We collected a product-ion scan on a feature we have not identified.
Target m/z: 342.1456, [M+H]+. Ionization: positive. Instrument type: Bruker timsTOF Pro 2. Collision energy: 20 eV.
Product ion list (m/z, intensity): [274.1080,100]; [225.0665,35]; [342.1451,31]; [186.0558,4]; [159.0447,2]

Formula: C18H19N3O4
Groups: amide; alcohol; methoxy; benzene ring; furan; pyrazole
Smiles: COCC1(O)CN(C(=O)c2oc3ccccc3c2Cn2cccn2)C1
